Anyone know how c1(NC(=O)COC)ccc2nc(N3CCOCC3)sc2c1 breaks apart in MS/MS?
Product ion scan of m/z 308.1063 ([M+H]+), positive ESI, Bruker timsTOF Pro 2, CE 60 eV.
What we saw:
(204.0596 1000)
(202.0442 405)
(190.0444 461)
(177.0434 802)
(176.0278 281)
(175.0332 772)
(163.0332 555)
(162.0246 338)
(161.0176 240)
(149.0284 705)
(136.0221 192)
(135.0146 273)
